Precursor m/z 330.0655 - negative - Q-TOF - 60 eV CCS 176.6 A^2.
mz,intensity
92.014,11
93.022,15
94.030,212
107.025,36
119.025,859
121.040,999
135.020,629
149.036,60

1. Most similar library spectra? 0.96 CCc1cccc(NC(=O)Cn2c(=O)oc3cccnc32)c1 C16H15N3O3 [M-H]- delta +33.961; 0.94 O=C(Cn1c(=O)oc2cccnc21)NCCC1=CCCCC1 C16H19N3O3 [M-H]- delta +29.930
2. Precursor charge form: [M-H]-
3. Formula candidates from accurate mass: C8H16Cl2FN7O2 (+0.4 ppm), C9H13F4N5O2S (+0.5 ppm), C16H14ClN3O3 (+1.2 ppm), C14H10F5N3O (-4.9 ppm), C14H13ClF3N3O (+8.6 ppm); 75 CHNOPSFCl formulas within 10 ppm
4. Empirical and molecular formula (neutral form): C16H14ClN3O3
5. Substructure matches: amide, benzene ring, pyridine, aryl chloride
6. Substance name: N-(2-chloro-4,6-dimethylphenyl)-2-{2-oxo-2H,3H-[1,3]oxazolo[4,5-b]pyridin-3-yl}acetamide
7. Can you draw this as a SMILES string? O=C(Cn1c(=O)oc2cccnc21)Nc1c(C)cc(C)cc1Cl
